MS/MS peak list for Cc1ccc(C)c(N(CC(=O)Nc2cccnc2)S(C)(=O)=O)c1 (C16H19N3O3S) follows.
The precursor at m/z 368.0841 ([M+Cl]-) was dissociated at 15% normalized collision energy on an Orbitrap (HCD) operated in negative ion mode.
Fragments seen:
m/z | intensidad | asignación
368.083 | 2 | 
332.106 | 100 | C16H18N3O3S-
254.129 | 23 | C15H16N3O-
238.054 | 3 | C11H12NO3S-
